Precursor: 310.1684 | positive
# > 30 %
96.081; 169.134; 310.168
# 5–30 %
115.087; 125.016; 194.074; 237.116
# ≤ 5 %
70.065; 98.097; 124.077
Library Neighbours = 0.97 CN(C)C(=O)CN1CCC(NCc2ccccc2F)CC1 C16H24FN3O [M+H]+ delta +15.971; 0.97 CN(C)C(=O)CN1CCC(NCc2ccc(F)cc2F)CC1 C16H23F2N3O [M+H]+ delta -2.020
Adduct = [M+H]+
Formula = C16H24ClN3O
Fragments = 237.116 C13H18ClN2+, 194.074 C11H13ClN+, 169.134 C9H17N2O+, 125.016 C7H6Cl+, 124.077 C7H10NO+, 115.087 C5H11N2O+, 96.081 C6H10N+
Diagnostic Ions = 125.016 = chlorobenzyl
Smiles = CN(C)C(=O)CN1CCC(NCc2ccccc2Cl)CC1
Instrument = Bruker timsTOF Pro 2
Collision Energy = stepped 20/40/60 eV
Ccs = 170.9
